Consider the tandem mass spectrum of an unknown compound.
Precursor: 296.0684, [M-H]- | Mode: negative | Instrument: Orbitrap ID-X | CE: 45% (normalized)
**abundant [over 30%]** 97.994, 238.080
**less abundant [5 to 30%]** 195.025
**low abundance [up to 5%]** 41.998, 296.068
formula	C13H13F2N3OS
smiles	CCCNc1c(F)cc(C(=O)Nc2nccs2)cc1F
